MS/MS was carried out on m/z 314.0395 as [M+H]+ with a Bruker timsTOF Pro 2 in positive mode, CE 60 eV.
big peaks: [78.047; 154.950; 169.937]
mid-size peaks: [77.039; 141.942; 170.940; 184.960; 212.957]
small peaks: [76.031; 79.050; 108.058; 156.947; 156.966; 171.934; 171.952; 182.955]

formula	C13H16BrNO3
smiles	COc1ccc(Br)c(C(=O)NC2CCOC2C)c1
